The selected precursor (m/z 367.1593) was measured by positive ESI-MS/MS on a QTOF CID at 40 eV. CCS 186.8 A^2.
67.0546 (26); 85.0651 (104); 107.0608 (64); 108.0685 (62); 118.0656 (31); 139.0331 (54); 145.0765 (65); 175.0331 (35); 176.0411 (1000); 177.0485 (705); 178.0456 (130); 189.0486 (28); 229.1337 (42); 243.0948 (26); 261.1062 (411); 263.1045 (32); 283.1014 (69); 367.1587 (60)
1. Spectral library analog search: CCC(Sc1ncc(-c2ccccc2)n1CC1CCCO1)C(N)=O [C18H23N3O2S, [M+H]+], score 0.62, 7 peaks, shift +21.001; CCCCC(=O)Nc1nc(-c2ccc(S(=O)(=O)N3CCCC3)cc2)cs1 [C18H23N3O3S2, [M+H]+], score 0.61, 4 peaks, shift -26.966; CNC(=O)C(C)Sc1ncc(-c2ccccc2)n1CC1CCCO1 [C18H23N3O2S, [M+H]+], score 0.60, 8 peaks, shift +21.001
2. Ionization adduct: [M+H]+
3. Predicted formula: C20H22N4OS
4. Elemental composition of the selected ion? C20H23N4OS+
5. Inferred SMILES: CC(Sc1ncc(-c2ccccc2)n1CC1CCCO1)c1ncccn1
